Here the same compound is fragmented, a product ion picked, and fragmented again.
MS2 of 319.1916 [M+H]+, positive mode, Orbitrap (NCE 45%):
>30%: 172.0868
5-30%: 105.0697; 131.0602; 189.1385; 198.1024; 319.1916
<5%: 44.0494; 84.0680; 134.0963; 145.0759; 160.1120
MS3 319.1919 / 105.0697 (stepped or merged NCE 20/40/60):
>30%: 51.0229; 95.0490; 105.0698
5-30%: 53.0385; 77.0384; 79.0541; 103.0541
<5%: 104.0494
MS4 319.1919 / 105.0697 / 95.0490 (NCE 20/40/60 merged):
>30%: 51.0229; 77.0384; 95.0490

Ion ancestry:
C20H23N4+, minus C12H14N4 gives C8H9+
formula: C20H22N4
smiles: c1cccc(CCN2CCN(c3ncnc4ccccc34)CC2)c1
